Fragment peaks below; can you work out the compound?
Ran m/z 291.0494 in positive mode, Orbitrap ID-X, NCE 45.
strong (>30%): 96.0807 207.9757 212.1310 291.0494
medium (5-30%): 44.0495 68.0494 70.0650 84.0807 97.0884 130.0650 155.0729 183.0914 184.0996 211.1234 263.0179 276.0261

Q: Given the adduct [M+H-H2O]+, what is the neutral mass? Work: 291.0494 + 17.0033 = 308.0527 Da.
Elemental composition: C14H17BrN2O, +0.9 ppm, RDBE 7.
Interpreting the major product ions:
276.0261 C13H13BrN2+, loss of a methyl radical (CH3)
212.1310 C14H16N2+, loss of a bromine radical (Br)
211.1234 C14H15N2+, loss of hydrogen bromide (BrH)
207.9757 C9H7BrN+, loss of C5H9N
96.0807 C6H10N+, loss of C8H6BrN
84.0807 C5H10N+, loss of C9H6BrN
44.0495 C2H6N+, loss of C12H10BrN
Candidate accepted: CN1CCCC1C(O)c1c[nH]c2ccc(Br)cc12, C14H17BrN2O.
